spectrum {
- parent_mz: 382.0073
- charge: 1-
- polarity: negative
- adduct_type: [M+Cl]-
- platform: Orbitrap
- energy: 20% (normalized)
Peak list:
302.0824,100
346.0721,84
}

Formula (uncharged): C14H14BrN5O. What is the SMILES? Cc1cc(-c2ccc(CNc3nnnn3C)o2)ccc1Br. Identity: N-{[5-(4-bromo-3-methylphenyl)furan-2-yl]methyl}-1-methyl-1H-tetrazol-5-amine.
